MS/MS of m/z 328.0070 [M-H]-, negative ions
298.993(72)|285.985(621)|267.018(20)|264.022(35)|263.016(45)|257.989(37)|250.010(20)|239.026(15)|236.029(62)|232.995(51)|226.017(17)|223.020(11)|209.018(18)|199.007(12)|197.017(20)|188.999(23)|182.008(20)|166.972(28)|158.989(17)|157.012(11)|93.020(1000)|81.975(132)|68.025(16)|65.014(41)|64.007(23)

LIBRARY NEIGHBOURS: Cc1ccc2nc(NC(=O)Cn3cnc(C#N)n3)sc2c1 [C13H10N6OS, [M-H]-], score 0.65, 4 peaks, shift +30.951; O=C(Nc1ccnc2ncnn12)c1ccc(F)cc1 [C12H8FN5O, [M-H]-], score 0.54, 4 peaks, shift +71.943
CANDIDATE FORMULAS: C14H8ClN5OS (+1.4 ppm), C9H2F3N7O4 (+6.8 ppm), C10H14Cl2FN3O2S (-7.6 ppm); 94 CHNOPSFCl formulas within 10 ppm
FORMULA: C14H8ClN5OS
FRAGMENTS: 232.995 C11H6ClN2S-
SMILES: O=c1[nH]c(-c2nnc[nH]2)nc2cc(-c3ccccc3Cl)sc12
INSTRUMENT: Bruker timsTOF Pro 2
COLLISION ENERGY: 60 eV
CCS: 174.9
